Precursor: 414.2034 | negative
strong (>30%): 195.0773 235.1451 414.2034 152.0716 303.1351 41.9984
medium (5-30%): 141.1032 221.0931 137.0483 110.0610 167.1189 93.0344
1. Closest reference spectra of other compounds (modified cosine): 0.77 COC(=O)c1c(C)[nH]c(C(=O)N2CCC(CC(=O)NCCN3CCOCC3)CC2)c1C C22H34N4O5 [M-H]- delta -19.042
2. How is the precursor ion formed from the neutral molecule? [M-H]-
3. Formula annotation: C22H29N3O5
4. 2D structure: COC(=O)c1c(C)[nH]c(C(=O)N2CCC(CC(=O)NCc3ccc(C)o3)CC2)c1C
5. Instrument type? Orbitrap ID-X, MSn scans merged into one pseudo-MS2
6. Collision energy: merged NCE 20/40/45/60
